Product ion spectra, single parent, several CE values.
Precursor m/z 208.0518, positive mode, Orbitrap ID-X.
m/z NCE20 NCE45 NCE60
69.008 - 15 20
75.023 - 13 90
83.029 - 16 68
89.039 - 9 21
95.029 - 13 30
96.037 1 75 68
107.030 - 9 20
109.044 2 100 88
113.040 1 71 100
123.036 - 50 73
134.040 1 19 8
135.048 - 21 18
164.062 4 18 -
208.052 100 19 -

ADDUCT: [M+H]+
FRAGMENTS: 164.062 C8H7FN3+; 109.044 C7H6F+; 96.037 C6H5F+; 95.029 C6H4F+; 75.023 C6H3+
FORMULA: C9H6FN3O2
SMILES: O=C(O)c1cnnn1-c1cccc(F)c1
NAME: 1-(3-fluorophenyl)-1H-1,2,3-triazole-5-carboxylic acid
